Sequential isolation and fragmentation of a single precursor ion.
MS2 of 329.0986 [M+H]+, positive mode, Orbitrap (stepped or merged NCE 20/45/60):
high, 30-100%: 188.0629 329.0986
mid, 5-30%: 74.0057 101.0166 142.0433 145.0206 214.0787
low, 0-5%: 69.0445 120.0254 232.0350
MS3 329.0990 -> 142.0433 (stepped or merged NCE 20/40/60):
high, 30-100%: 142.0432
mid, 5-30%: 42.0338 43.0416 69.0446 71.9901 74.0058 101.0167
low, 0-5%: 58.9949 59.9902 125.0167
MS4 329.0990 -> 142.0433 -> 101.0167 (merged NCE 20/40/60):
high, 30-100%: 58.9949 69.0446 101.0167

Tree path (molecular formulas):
C12H15F2N6OS+ -(C7H7F2N3O)-> C5H8N3S+ -(C2H3N)-> C3H5N2S+
Neutral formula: C12H14F2N6OS. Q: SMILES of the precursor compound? Cc1nsc(N2CCN(c3nc(C(F)F)cc(=O)[nH]3)CC2)n1.
